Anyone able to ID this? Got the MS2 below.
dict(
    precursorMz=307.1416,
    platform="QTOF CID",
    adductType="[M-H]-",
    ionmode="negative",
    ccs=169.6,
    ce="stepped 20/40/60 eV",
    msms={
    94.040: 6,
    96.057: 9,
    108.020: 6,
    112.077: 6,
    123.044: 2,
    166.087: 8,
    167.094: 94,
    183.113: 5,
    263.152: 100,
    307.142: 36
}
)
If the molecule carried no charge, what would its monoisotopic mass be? 308.1485. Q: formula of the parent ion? C14H19N4O4-. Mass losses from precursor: CO2 (carbon dioxide) to 263.152. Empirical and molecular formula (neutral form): C14H20N4O4. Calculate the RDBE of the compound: 7. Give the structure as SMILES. CC(NC(=O)C1CCCC1)C(=O)Nc1cnn(CC(=O)O)c1.
